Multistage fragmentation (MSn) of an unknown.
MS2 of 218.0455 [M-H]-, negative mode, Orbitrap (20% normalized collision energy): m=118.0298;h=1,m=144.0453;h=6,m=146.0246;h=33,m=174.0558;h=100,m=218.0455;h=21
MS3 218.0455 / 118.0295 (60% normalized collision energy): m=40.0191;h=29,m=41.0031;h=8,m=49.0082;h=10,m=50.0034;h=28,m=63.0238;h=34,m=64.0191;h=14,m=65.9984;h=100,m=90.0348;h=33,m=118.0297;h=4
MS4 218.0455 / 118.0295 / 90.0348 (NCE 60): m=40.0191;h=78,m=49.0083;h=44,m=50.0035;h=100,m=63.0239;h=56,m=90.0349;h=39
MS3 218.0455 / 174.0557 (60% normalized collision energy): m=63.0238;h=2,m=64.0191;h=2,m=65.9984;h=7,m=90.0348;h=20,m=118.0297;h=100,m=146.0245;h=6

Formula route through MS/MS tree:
C11H8NO4-, minus C4H4O3 gives C7H4NO-, minus CO gives C6H4N-
C11H8NO4-, minus CO2 gives C10H8NO2-
1. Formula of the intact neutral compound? C11H9NO4
2. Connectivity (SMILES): O=C(O)c1cc2cc3c(cc2[nH]1)OCCO3
